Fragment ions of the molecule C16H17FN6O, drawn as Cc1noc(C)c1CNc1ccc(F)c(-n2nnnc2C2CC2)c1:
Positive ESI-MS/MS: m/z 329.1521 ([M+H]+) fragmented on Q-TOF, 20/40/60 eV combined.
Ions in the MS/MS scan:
m/z	Height	ion
110.0609	1000	C6H8NO+
192.0937	800
204.0937	783
172.0879	433
286.1354	355
329.1531	169	C16H18FN6O+
151.0570	147
176.0738	145	C10H9FN2+
175.0677	131	C10H8FN2+
125.0517	128
68.0514	102	C4H6N+
98.0412	101
145.0765	92
177.0773	84
150.0608	66
301.1466	52
Ion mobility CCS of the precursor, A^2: 172.7
